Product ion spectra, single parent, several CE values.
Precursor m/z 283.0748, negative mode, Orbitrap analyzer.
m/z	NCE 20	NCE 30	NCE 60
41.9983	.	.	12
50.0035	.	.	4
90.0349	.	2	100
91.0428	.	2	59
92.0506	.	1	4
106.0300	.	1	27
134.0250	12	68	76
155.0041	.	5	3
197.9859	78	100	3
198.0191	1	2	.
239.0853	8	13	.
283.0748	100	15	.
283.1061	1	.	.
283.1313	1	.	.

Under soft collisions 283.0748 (C12H15N2O4S-) leads; under hard collisions 90.0349 (C6H4N-) leads.
Question: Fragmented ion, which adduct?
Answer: [M-H]-
Question: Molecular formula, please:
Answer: C12H16N2O4S
Question: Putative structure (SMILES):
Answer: O=C(O)c1ccccc1NS(=O)(=O)N1CCCCC1
